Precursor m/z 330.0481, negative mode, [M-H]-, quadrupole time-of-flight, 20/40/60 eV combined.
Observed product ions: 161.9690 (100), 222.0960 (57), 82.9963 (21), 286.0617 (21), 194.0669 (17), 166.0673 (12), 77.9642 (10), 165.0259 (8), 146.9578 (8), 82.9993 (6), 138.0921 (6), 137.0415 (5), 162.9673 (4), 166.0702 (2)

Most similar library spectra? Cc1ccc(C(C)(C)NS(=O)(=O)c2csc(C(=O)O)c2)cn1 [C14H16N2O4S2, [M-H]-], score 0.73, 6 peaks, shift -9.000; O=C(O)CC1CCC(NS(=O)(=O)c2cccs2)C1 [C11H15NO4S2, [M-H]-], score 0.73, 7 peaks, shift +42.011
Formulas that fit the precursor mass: C11H17ClF2NO4P (+0.6 ppm), C13H17NO5S2 (+1.7 ppm), C18H12ClF2NO (-6.6 ppm), C12H18N3O2PS2 (-7.3 ppm); 86 CHNOPSFCl formulas within 10 ppm
Formula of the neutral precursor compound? C13H17NO5S2
Which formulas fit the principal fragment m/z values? 161.9690 C4H4NO2S2-; 146.9578 C4H3O2S2-; 138.0921 C8H12NO-; 82.9963 C4H3S-; 77.9642 NO2S-
Predicted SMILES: s1cc(S(=O)(=O)N2CCC(C3(O)CC3)CC2)cc1C(=O)O
